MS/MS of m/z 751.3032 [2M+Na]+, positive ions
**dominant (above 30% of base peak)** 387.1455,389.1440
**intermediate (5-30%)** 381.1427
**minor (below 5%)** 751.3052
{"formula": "C19H25ClN2O3", "instrument": "Bruker timsTOF Pro 2", "collision_energy": "20/40/60 eV combined", "ccs": "268.5"}
